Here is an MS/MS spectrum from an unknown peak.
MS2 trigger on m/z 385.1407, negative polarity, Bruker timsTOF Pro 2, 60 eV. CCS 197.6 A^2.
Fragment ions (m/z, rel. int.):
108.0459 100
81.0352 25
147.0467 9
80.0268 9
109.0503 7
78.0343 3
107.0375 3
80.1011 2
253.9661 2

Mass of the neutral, [M-H]- basis: 385.1407 + 1.0073 = 386.1480 Da
116 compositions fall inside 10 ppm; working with C20H22N2O6 (+0.5 ppm; RDBE 11).
Sub-formulas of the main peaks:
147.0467 C9H7O2-, loss of C11H14N2O4
108.0459 C6H6NO-, loss of C14H15NO5
107.0375 C6H5NO-, loss of C14H16NO5
78.0343 C5H4N-, loss of C15H17NO6
In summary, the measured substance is C(=O)(c1cccc(=O)n1C)N1CCc2cc(OC)c(OC)cc2C1CC(=O)O, of composition C20H22N2O6.
